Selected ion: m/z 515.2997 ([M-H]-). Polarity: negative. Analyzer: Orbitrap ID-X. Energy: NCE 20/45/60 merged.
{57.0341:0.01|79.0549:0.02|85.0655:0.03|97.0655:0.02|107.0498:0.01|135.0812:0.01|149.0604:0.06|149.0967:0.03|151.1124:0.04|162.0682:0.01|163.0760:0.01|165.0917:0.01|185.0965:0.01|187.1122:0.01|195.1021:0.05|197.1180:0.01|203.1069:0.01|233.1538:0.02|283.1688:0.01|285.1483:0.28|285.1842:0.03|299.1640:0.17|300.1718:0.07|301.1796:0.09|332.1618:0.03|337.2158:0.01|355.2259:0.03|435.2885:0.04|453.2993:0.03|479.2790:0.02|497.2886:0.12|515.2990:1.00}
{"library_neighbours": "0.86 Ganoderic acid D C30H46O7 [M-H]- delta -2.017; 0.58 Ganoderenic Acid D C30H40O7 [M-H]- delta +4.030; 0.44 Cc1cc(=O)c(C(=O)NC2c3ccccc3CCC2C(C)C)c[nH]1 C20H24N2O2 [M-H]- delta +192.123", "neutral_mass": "516.3087", "formula": "C30H44O7", "neutral_losses": "H2O (water) to 497.2886", "class": "Lipids and lipid-like molecules > Prenol lipids > Triterpenoids", "np_class": "Terpenoids / Triterpenoids", "smiles": "CC(CC(=O)CC(C)C1CC(O)C2(C)C3=C(C(=O)CC12C)C1(C)CCC(=O)C(C)(C)C1CC3O)C(=O)O", "name": "Ganoderic acid A"}
